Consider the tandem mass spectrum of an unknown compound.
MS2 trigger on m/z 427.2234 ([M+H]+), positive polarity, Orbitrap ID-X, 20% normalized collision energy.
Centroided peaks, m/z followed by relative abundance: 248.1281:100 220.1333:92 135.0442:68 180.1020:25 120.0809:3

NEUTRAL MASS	426.2155
PRECURSOR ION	C24H31N2O5+
FRAGMENTS	248.1281 C14H18NO3+; 220.1333 C13H18NO2+; 135.0442 C8H7O2+
DIAGNOSTIC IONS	135.0442 = methylenedioxybenzyl or methoxybenzoyl; 120.0809 = phenylalanine immonium
FORMULA	C24H30N2O5
RDBE	11
GROUPS	ester, amide, methoxy, benzene ring
SMILES	COC(=O)C(Cc1ccccc1)NC(=O)C(CC(C)C)NC(=O)c1ccc(OC)cc1
